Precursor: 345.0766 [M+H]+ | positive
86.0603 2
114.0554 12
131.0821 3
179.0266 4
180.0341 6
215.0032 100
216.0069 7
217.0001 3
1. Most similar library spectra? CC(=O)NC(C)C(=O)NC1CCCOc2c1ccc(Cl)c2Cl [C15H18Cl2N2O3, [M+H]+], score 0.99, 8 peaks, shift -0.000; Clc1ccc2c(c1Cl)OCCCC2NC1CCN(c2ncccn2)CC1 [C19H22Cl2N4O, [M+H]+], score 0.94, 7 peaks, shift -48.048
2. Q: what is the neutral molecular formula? C15H18Cl2N2O3
3. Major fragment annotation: 215.0032 C10H9Cl2O+; 179.0266 C10H8ClO+; 114.0554 C5H8NO2+
4. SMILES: c12c(ccc(Cl)c1Cl)C(NC(=O)CNC(=O)CC)CCCO2
5. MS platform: Bruker timsTOF Pro 2
6. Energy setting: 20 eV
7. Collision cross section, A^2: 182.5
